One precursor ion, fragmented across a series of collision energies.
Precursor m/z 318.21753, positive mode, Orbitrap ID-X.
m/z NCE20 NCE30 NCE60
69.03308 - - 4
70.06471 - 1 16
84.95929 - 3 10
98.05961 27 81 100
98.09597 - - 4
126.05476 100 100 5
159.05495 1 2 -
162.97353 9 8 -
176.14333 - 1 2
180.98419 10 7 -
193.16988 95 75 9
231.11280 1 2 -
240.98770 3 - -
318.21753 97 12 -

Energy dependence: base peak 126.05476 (C6H8NO2+) at low CE -> 98.05961 (C5H8NO+) at high CE.
Adduct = [M+H]+
Fragments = 193.16988 C12H21N2+; 126.05476 C6H8NO2+; 98.05961 C5H8NO+; 70.06471 C4H8N+
Formula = C18H27N3O2
Smiles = C1CCC2=NN(C(=O)CN3CCCC3=O)C3(CCCCC3)C2C1
